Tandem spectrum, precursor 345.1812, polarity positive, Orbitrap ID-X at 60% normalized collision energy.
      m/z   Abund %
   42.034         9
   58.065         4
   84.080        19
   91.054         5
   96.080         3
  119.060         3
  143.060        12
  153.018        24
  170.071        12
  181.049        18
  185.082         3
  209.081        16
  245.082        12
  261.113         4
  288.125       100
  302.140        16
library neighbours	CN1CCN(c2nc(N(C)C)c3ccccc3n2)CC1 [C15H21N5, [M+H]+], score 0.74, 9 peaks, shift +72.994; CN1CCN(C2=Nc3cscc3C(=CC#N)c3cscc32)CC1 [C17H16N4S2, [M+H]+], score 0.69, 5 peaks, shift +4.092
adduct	[M+H]+
candidate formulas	C20H20N6 (-3.0 ppm), C22H23F3 (-3.7 ppm), C14H24F4N2O3 (+4.7 ppm); 27 CHNOPSFCl formulas within 5 ppm
formula	C20H20N6
fragments	302.140 C18H16N5+, 288.125 C17H14N5+, 245.082 C15H9N4+, 84.080 C5H10N+, 42.034 C2H4N+
smiles	CN1CCN(c2nc3ccccc3c3nc(-c4ccccc4)nn23)CC1
